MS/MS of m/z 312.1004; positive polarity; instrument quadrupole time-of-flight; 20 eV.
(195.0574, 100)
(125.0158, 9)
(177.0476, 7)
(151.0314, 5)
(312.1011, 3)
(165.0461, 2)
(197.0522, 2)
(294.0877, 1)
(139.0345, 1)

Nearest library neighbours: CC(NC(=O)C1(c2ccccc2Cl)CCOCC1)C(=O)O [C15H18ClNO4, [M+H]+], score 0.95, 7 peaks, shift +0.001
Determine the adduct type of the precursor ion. [M+H]+
What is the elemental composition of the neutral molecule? C15H18ClNO4
Loss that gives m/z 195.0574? C4H7NO3
What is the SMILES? CN(CC(=O)O)C(=O)C1(c2ccccc2Cl)CCOCC1
